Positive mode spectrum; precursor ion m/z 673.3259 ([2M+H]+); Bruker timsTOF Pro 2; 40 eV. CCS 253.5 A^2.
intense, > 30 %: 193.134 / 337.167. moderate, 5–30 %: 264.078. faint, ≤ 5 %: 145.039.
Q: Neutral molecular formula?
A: C19H20N4O2
Q: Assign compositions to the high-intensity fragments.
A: 337.167 C19H21N4O2+; 264.078 C15H10N3O2+; 193.134 C11H17N2O+
Q: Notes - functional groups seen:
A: amide; benzene ring; pyrazole
Q: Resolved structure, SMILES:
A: CCN(CC)C(=O)c1cccc(NC(=O)c2n[nH]c3ccccc23)c1
